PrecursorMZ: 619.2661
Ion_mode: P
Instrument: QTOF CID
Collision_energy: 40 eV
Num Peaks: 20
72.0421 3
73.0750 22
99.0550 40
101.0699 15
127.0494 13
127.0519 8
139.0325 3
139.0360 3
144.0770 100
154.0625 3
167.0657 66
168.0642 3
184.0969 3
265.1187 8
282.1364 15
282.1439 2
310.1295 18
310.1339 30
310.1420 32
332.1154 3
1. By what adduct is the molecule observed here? [2M+H]+
2. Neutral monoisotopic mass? 309.1289
3. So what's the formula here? C15H17F2N3O2
4. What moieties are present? lactam, urea, benzene ring, piperazine, aryl fluoride
5. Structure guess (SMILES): O=C1CN(C(=O)NCC2(c3ccc(F)cc3F)CC2)CCN1
6. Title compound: N-{[1-(2,4-difluorophenyl)cyclopropyl]methyl}-3-oxopiperazine-1-carboxamide
